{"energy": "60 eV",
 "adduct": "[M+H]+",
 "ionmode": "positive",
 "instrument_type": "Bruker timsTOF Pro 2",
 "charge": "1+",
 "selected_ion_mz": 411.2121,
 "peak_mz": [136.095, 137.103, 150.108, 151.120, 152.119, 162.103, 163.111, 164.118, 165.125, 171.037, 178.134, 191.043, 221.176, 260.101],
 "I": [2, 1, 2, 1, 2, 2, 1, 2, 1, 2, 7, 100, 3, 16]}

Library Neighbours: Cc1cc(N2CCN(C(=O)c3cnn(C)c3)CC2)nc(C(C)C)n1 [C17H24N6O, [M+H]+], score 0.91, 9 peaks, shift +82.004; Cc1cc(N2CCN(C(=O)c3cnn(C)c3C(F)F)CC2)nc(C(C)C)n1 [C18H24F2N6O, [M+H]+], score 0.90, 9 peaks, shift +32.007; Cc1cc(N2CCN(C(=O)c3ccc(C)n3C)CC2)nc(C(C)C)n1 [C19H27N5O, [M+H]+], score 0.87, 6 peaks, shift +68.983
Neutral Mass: 410.2042
Candidate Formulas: C19H25F3N6O (+1.5 ppm), C24H27F5 (+3.7 ppm), C16H26N8O5 (+5.4 ppm); 92 CHNOPSFCl formulas within 10 ppm
Formula: C19H25F3N6O
Fragments: 260.101 C11H13F3N3O+; 221.176 C12H21N4+; 191.043 C7H6F3N2O+; 178.134 C10H16N3+
Smiles: Cc1cc(N2CCN(C(=O)c3cn(CC(F)(F)F)nc3C)CC2)nc(C(C)C)n1
